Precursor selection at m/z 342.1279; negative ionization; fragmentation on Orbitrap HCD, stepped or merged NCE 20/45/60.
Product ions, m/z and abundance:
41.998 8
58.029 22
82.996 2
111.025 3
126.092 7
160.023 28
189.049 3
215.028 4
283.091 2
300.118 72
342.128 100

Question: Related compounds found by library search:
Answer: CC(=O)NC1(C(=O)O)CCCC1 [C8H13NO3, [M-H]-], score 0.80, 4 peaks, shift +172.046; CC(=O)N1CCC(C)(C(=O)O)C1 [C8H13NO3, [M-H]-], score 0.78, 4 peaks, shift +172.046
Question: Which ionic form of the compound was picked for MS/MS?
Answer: [M-H]-
Question: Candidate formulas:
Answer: C10H17N9O5 (-0.3 ppm), C18H21N3O2S (-0.8 ppm), C10H25N5O4S2 (+1.1 ppm), C11H21N9S2 (-2.8 ppm); 28 CHNOPSFCl formulas within 5 ppm
Question: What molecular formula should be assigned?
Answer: C18H21N3O2S
Question: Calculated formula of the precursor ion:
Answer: C18H20N3O2S-
Question: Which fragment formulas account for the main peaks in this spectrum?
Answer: 300.118 C16H18N3OS-; 160.023 C9H6NS-; 126.092 C7H12NO-; 58.029 C2H4NO-; 41.998 CNO-
Question: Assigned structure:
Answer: CC(=O)N1CCC(C(=O)NCc2ccnc(-c3cccs3)c2)CC1
